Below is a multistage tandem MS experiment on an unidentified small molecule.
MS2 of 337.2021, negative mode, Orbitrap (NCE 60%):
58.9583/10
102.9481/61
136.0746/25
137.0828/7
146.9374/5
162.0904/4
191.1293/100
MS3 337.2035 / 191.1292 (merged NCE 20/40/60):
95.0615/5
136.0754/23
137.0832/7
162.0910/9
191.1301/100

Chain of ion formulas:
C20H25N4O-, minus C10H10O gives C10H15N4-
1. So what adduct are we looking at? [M-H]-
2. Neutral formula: C20H26N4O
3. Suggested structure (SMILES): Cc1nc(N2CCCC2)nc(C)c1NC(=O)CCCc1ccccc1
